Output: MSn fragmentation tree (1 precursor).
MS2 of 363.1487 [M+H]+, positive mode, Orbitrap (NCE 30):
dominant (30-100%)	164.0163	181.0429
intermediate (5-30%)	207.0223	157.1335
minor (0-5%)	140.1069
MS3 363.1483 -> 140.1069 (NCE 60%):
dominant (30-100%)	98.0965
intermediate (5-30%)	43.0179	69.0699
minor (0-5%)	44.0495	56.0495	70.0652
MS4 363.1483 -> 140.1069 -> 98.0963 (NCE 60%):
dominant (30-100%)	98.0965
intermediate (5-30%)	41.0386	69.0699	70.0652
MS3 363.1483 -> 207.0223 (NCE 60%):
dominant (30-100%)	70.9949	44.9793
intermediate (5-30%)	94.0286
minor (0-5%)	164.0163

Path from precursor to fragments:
C17H23N4O3S+ -(C9H9N3O2S)-> C8H14NO+ -(C2H2O)-> C6H12N+
C17H23N4O3S+ -(C8H16N2O)-> C9H7N2O2S+
Formula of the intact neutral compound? C17H22N4O3S. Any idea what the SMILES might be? CC(=O)N1CCC(CNC(=O)NCc2csc(-c3ccco3)n2)CC1.
